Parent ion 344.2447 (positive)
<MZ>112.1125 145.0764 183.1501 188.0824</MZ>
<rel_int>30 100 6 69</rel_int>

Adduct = [M+H]+
Formula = C19H29N5O
Name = 4-[2-(dimethylamino)ethyl]-N-[(1-methyl-1H-1,3-benzodiazol-2-yl)methyl]piperidine-1-carboxamide
Smiles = CN(C)CCC1CCN(C(=O)NCc2nc3ccccc3n2C)CC1
Instrument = Bruker timsTOF Pro 2
Collision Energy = 40 eV
Ccs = 190.1
